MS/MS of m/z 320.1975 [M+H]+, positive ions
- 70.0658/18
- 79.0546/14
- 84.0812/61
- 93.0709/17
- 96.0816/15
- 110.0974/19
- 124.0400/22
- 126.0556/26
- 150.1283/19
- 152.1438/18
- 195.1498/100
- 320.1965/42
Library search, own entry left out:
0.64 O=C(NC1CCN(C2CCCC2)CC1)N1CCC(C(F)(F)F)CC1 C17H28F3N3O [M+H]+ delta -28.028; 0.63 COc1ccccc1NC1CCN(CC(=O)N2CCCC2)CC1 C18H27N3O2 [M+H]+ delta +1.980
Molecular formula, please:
C17H25N3O3
Proposed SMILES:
O=C(c1noc2c1COCC2)N1CCCC(C2CCCCN2)C1
Instrument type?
Bruker timsTOF Pro 2
Energy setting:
40 eV
Collision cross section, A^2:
176.8
